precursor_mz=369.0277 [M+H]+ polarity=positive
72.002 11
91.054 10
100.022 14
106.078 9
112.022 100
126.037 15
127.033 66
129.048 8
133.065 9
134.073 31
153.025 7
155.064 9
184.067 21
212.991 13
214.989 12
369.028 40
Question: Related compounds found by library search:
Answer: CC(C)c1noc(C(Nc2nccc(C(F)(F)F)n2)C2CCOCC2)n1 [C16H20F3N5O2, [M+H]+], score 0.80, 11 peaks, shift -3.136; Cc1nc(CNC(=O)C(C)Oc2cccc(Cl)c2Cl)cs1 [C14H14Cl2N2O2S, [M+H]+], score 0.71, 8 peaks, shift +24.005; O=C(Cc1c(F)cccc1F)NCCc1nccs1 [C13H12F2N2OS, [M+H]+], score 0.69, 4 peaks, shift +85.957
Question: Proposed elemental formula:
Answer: C15H17BrN2O2S
Question: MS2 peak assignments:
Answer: 212.991 C9H10BrO+; 184.067 C8H12N2OS+; 134.073 C9H10O+; 133.065 C9H9O+; 127.033 C5H7N2S+; 112.022 C5H6NS+; 100.022 C4H6NS+; 91.054 C7H7+
Question: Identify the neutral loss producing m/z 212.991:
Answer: C6H8N2OS
Question: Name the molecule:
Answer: 2-(2-bromo-4-methylphenoxy)-N-[(4-methyl-1,3-thiazol-2-yl)methyl]propanamide
Question: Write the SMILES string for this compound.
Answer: Cc1ccc(OC(C)C(=O)NCc2nc(C)cs2)c(Br)c1
Question: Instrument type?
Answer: Bruker timsTOF Pro 2
Question: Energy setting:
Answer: stepped 20/40/60 eV
Question: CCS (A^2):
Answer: 176.7
